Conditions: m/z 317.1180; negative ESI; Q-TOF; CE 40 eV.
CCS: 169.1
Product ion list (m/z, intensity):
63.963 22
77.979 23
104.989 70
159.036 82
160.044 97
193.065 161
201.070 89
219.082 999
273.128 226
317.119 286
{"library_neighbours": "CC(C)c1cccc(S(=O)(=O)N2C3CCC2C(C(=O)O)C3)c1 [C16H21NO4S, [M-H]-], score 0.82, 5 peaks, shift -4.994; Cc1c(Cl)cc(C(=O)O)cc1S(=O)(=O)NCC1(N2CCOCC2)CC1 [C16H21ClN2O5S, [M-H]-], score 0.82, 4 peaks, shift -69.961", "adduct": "[M-H]-", "neutral_mass": "318.1249", "formula": "C13H22N2O5S", "rdbe": "4", "smiles": "CC1(C)CN(S(=O)(=O)N2C3CCC2C(C(=O)O)C3)CCO1"}
